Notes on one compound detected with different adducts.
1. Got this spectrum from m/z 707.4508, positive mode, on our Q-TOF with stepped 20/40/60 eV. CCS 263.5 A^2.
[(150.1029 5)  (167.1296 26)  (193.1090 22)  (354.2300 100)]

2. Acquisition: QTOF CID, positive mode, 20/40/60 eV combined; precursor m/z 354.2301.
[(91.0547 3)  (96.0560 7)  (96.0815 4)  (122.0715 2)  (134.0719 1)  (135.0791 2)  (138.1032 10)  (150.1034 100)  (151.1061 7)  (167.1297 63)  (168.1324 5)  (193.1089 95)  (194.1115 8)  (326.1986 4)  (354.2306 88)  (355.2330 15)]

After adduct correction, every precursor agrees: 353.2218 from 707.4508 as [2M+H]+, 353.2228 from 354.2301 as [M+H]+.
FORMULA	C20H27N5O
FRAGMENTS	from the [2M+H]+ precursor, 354.2300 C20H28N5O+; 193.1090 C9H13N4O+; 167.1296 C8H15N4+; 150.1029 C8H12N3+
SMILES	O=C(NCc1nnc2n1CCCCC2)NCC1(c2ccccc2)CCC1
